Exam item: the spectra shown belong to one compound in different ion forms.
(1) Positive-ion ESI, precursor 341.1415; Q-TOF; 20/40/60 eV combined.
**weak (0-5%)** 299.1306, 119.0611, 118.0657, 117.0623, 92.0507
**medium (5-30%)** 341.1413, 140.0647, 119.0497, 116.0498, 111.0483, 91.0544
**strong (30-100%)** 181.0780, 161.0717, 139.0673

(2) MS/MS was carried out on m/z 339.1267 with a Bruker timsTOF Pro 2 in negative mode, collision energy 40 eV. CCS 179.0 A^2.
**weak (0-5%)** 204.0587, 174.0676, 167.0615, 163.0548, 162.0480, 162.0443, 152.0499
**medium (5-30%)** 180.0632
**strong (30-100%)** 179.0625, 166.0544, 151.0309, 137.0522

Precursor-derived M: 340.1342 from 341.1415 as [M+H]+, 340.1340 from 339.1267 as [M-H]-.
- What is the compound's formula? C18H17FN4O2
- Label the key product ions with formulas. from the [M+H]+ precursor, 181.0780 C9H10FN2O+; 139.0673 C7H8FN2+; 119.0497 C8H7O+; 111.0483 C6H6FN+; 91.0544 C7H7+
- What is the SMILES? c1cc(F)c(NCc2nnc(-c3ccccc3C)o2)cc1NC(C)=O
